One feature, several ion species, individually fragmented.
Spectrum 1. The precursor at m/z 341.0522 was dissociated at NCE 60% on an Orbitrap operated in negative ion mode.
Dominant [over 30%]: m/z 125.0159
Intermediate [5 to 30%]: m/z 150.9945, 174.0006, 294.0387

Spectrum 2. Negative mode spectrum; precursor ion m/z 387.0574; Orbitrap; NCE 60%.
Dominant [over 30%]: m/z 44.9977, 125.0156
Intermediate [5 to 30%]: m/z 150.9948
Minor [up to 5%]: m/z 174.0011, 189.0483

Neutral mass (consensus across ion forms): 342.0595 from 341.0522 as [M-H]-, 342.0592 from 387.0574 as [M+HCOO]-
FORMULA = C18H15ClN2OS
NAME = 2-(4-chlorophenyl)-N-[3-(2-methyl-1,3-thiazol-4-yl)phenyl]acetamide
SMILES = Cc1nc(-c2cccc(NC(=O)Cc3ccc(Cl)cc3)c2)cs1
